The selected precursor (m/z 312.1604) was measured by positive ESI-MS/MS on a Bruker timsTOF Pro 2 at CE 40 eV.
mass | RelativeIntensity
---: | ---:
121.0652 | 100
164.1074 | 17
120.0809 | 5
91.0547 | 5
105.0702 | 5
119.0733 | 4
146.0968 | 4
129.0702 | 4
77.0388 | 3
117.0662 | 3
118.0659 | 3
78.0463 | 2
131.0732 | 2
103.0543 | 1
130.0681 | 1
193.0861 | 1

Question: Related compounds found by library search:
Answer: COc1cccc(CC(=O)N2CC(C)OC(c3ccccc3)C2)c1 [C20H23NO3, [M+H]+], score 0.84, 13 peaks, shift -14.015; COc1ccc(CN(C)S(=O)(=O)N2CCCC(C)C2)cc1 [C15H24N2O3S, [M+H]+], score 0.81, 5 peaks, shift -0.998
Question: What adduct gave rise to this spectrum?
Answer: [M+H]+
Question: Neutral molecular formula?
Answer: C19H21NO3
Question: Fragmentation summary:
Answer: 164.1074 C10H14NO+; 121.0652 C8H9O+; 120.0809 C8H10N+; 105.0702 C8H9+; 91.0547 C7H7+
Question: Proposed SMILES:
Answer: N1(C(=O)Cc2ccc(OC)cc2)CCOC(c2ccccc2)C1
Question: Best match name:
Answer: 2-(4-methoxyphenyl)-1-(2-phenylmorpholin-4-yl)ethan-1-one
